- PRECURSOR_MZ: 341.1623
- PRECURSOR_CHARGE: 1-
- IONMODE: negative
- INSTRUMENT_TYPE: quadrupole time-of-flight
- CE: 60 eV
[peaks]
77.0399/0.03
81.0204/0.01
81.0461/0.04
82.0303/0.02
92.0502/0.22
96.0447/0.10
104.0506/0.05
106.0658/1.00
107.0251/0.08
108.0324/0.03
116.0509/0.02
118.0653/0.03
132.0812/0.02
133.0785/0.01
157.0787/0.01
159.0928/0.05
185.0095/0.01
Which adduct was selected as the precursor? [M-H]-
Neutral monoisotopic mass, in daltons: 342.1692
Possible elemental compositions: C11H22N10OS (-0.9 ppm), C18H22N4O3 (+1.1 ppm), C11H28ClN6O2P (-1.2 ppm), C14H30O7S (-4.8 ppm), C13H31ClN4S2 (+5.0 ppm); 49 CHNOPSFCl formulas within 10 ppm
What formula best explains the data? C18H22N4O3
What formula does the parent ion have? C18H21N4O3-
Fragment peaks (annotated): 106.0658 C7H8N-, 96.0447 C5H6NO-, 92.0502 C6H6N-
Structure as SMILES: N1(c2ccccc2)CCN(C(=O)C(=O)NCc2c(C)noc2C)CC1
